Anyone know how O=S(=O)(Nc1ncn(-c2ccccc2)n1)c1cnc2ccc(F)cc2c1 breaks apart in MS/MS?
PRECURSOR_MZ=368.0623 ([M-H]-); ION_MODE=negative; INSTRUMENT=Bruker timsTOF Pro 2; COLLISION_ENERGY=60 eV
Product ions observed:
strong (>30%): 146.041
medium (5-30%): 162.037 186.047
weak (<5%): 117.045 132.055 134.041
Collision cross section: 194.4
